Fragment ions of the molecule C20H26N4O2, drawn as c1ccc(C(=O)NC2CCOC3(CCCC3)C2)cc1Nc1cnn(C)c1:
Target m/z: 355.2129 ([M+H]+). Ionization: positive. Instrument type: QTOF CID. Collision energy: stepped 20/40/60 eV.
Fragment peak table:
95.086/0.14,
155.061/0.21,
172.087/0.34,
200.082/0.54,
217.109/1.00,
218.106/0.15,
273.135/0.25,
355.213/0.22
